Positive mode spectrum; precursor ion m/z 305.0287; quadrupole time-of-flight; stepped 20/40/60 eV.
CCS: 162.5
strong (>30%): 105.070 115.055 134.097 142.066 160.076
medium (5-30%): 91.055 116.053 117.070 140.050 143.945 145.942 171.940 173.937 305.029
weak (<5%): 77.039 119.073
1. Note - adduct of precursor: [M+H]+
2. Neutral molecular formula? C14H13BrN2O
3. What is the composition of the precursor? C14H14BrN2O+
4. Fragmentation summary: 171.940 C5H3BrNO+, 160.076 C10H10NO+, 143.945 C4H3BrN+, 142.066 C10H8N+, 134.097 C9H12N+, 117.070 C9H9+, 115.055 C9H7+, 105.070 C8H9+
5. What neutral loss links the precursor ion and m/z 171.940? C9H11N
6. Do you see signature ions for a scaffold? 91.055 = benzyl/tropylium, 77.039 = phenyl
7. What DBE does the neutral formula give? 9
8. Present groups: amide, benzene ring, aryl bromide
9. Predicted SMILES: O=C(c1cc(Br)c[nH]1)N1CCc2ccccc2C1
